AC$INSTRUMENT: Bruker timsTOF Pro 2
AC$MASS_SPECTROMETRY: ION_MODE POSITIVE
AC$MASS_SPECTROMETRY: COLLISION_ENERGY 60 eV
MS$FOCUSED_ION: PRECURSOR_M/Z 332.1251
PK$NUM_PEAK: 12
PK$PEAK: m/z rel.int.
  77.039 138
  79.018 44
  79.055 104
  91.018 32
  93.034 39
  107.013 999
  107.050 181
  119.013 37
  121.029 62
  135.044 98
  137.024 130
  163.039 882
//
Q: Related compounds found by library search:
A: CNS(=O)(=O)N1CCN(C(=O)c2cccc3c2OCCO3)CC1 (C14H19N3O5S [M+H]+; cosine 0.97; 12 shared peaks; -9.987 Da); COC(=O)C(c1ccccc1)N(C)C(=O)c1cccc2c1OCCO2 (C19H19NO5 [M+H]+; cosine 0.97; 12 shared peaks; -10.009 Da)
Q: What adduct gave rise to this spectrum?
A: [M+H]+
Q: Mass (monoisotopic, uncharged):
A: 331.1168
Q: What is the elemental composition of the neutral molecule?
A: C16H17N3O5
Q: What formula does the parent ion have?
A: C16H18N3O5+
Q: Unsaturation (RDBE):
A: 10
Q: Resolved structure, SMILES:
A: Cc1nnc(C2COCCN2C(=O)c2cccc3c2OCCO3)o1
Q: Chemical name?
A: 4-(2,3-dihydro-1,4-benzodioxine-5-carbonyl)-3-(5-methyl-1,3,4-oxadiazol-2-yl)morpholine
